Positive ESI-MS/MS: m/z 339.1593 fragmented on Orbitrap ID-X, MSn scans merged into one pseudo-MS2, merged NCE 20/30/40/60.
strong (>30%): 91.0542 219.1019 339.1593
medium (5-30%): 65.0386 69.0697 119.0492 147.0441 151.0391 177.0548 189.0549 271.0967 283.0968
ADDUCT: [M+H]+
NEUTRAL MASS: 338.1518
PRECURSOR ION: C21H23O4+
FRAGMENTS: 271.0967 C16H15O4+; 219.1019 C13H15O3+; 147.0441 C9H7O2+; 91.0542 C7H7+; 65.0386 C5H5+
NEUTRAL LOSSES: C5H8 (isoprene (C5H8)) to 271.0967
DIAGNOSTIC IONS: 91.0542 = benzyl/tropylium, 69.0697 = prenyl cation
FORMULA: C21H22O4
RDBE: 11
CLASS: Phenylpropanoids and polyketides > Flavonoids > Flavans
NP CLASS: Shikimates and Phenylpropanoids / Flavonoids
GROUPS: ketone; phenol; methoxy; benzene ring; prenyl
NAME: Bavachinin
SMILES: COc1cc2c(cc1CC=C(C)C)C(=O)CC(c1ccc(O)cc1)O2
